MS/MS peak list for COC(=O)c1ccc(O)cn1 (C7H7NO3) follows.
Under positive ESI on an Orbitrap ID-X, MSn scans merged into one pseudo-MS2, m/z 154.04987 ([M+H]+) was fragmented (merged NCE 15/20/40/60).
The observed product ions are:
112.03909 <100> = C5H6NO2+, 140.03403 <81> = C6H6NO3+, 122.02348 <28> = C6H4NO2+, 154.04970 <16> = C7H8NO3+, 94.02855 <15> = C5H4NO+, 76.01801 <10> = C5H2N+, 44.01303 <8>, 53.00210 <7>, 66.03365 <5> = C4H4N+, 51.02282 <3>
